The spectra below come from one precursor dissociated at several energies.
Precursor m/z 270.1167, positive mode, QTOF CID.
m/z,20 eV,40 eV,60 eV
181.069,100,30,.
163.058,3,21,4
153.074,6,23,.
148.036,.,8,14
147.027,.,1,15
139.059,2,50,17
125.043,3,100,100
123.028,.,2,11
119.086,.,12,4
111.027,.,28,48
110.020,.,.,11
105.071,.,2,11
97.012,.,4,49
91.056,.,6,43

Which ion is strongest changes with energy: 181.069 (C10H13OS+) at the low end, 125.043 (C7H9S+) at the high end.
Q: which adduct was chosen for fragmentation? [M+H]+
Peak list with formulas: 181.069 C10H13OS+; 163.058 C10H11S+; 153.074 C9H13S+; 148.036 C9H8S+; 147.027 C9H7S+; 139.059 C8H11S+; 125.043 C7H9S+; 123.028 C7H7S+
Suggest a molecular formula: C13H19NO3S
Give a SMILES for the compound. c1(C)sc(C)cc1CCCC(=O)NCCC(=O)O
